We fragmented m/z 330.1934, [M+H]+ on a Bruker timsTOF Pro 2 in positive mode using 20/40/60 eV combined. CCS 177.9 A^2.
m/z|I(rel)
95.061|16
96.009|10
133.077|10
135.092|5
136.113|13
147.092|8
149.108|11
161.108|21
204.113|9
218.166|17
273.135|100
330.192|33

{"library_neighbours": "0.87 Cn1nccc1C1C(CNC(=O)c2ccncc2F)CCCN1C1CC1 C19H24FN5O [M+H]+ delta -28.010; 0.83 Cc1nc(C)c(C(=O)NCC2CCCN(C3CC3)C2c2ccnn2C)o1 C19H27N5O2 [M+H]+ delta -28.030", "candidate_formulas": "C17H23N5O2 (+2.9 ppm), C17H31NOS2 (+4.3 ppm), C14H24F5N3 (-8.9 ppm), C22H23N3 (-9.3 ppm); 25 CHNOPSFCl formulas within 10 ppm", "formula": "C17H23N5O2", "precursor_ion": "C17H24N5O2+", "smiles": "Cn1nccc1C1C(CNC(=O)c2ccon2)CCCN1C1CC1", "name": "N-{[(2R,3S)-1-cyclopropyl-2-(1-methyl-1H-pyrazol-5-yl)piperidin-3-yl]methyl}-1,2-oxazole-3-carboxamide"}
